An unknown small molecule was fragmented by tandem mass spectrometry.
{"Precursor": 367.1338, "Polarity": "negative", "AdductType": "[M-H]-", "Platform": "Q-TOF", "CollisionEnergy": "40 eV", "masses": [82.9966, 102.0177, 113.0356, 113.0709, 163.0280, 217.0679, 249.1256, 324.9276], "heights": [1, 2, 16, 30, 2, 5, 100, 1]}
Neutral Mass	368.1406
Precursor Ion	C17H23N2O5S-
Fragments	113.0709 C5H9N2O-; 113.0356 C4H5N2O2-
Formula	C17H24N2O5S
Rdbe	7
Groups	amide, methoxy, benzene ring
Smiles	COc1cc(CC(=O)NC(C)C(=O)N2CCS(=O)(=O)CC2)ccc1C
Name	N-[1-(1,1-dioxo-1lambda6-thiomorpholin-4-yl)-1-oxopropan-2-yl]-2-(3-methoxy-4-methylphenyl)acetamide
